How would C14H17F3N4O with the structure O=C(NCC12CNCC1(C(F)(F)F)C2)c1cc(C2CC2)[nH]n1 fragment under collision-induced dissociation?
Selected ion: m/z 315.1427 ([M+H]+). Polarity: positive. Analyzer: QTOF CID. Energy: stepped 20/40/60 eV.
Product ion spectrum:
- 77.0388 (11%) <C6H5+>
- 80.0499 (3%) <C5H6N+>
- 94.0654 (8%) <C6H8N+>
- 97.0448 (4%)
- 115.0356 (3%) <C6H5F2+>
- 116.0314 (2%)
- 124.0372 (2%) <C4H5F3N+>
- 124.0562 (3%) <C7H7FN+>
- 135.0559 (81%) <C7H7N2O+>
- 136.0515 (8%) <C6H6N3O+>
- 144.0623 (14%) <C7H8F2N+>
- 152.0823 (16%) <C7H10N3O+>
- 162.0533 (3%) <C7H7F3N+>
- 164.0688 (60%) <C7H9F3N+>
- 297.1332 (13%) <C14H16F3N4+>
- 315.1441 (100%) <C14H18F3N4O+>
